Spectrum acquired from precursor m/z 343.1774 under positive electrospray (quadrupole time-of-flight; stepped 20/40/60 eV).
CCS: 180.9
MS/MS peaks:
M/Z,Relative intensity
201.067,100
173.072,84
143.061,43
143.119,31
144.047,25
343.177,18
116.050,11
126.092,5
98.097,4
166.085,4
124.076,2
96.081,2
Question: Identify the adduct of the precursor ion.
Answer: [M+H]+
Question: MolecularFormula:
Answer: C18H22N4O3
Question: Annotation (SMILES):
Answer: Cc1cccc2c(=O)n(CC(=O)N3CC(C(N)=O)CCC3C)cnc12
